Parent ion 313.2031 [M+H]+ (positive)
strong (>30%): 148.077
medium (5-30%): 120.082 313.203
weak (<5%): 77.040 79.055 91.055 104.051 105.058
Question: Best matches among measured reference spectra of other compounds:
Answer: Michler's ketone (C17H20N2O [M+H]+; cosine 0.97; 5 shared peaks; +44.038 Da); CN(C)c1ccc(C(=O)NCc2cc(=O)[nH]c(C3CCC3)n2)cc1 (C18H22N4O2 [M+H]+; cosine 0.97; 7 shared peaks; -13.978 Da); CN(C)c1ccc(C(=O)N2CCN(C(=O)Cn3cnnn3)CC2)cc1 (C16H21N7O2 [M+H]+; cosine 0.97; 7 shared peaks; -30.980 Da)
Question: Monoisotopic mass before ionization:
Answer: 312.1950
Question: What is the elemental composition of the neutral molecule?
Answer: C18H24N4O
Question: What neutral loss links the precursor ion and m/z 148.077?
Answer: C9H15N3
Question: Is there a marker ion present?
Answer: 77.040 = phenyl
Question: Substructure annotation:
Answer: amide, aniline nitrogen, benzene ring, piperidine, imidazole
Question: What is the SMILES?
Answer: CN(C)c1ccc(C(=O)N2CCCC(c3nccn3C)C2)cc1
Question: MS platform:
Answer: Bruker timsTOF Pro 2
Question: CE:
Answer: stepped 20/40/60 eV
Question: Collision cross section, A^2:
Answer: 177.5
